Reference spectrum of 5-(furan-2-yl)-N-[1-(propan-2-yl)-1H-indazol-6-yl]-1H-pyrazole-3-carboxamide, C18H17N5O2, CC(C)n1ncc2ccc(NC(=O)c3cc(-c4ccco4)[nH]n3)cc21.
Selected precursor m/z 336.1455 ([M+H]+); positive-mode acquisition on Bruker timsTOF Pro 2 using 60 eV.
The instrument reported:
77.0386 <56> <C6H5+>; 78.0337 <23>; 105.0337 <68>; 105.0448 <24> <C6H5N2+>; 106.0290 <97>; 134.0718 <35> <C7H8N3+>; 160.0509 <22> <C8H6N3O+>; 161.0351 <100> <C8H5N2O2+>
